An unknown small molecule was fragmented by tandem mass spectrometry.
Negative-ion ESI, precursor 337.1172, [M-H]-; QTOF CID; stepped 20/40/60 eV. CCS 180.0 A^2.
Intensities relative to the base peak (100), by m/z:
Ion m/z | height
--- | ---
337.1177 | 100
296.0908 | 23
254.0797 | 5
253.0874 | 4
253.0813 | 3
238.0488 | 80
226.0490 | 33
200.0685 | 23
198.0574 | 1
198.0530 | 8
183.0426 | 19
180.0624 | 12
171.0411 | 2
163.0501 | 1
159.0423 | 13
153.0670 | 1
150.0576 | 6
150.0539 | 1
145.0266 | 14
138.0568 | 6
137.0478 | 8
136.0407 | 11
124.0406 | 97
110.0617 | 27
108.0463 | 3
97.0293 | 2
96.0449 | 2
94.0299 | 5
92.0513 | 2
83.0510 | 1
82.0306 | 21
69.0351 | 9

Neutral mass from [M-H]-: 337.1172 + 1.0073 = 338.1245 Da.
Of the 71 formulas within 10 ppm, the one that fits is C17H17F3N2O2 (+0.8 ppm, RDBE 9).
Subformula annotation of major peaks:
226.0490 C11H7F3NO-, loss of C6H9NO
200.0685 C10H9F3N-, loss of C7H7NO2
183.0426 C10H6F3-, loss of C7H10N2O2
180.0624 C10H8F2N-, loss of C7H8FNO2
159.0423 C8H6F3-, loss of C9H10N2O2
145.0266 C7H4F3-, loss of C10H12N2O2
136.0407 C7H6NO2-, loss of C10H10F3N
124.0406 C6H6NO2-, loss of C11H10F3N
69.0351 C4H5O-, loss of C13H11F3N2O
Cleavage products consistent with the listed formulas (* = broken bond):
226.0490 *C(=O)NC1CC1c1ccc(C(F)(F)F)cc1
200.0685 *NC1CC1c1ccc(C(F)(F)F)cc1
183.0426 *C1CC1c1ccc(C(F)(F)F)cc1
159.0423 *C(*)c1ccc(C(F)(F)F)cc1
So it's Cc1noc(C)c1CC(=O)NC1CC1c1ccc(C(F)(F)F)cc1, which fits C17H17F3N2O2.
